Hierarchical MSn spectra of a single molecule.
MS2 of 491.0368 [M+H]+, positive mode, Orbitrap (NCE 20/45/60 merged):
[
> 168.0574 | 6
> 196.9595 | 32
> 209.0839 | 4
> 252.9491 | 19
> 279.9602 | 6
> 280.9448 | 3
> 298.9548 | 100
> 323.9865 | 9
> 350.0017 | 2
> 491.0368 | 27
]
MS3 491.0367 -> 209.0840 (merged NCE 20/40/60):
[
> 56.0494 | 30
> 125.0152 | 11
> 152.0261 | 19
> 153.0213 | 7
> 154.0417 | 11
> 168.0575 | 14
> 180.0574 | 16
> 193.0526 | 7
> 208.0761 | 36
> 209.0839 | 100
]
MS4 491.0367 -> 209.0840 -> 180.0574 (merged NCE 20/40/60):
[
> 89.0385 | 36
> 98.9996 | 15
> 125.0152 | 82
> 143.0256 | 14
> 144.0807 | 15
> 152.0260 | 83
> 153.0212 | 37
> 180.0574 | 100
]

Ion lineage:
C22H21BrClN2O4+ -(C11H7BrO4)-> C11H14ClN2+ -(CH3N)-> C10H11ClN+
Candidate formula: C22H20BrClN2O4. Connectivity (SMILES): COc1cc(Br)cc2cc(C(=O)N3CCN(c4ccc(C)c(Cl)c4)CC3)c(=O)oc12.
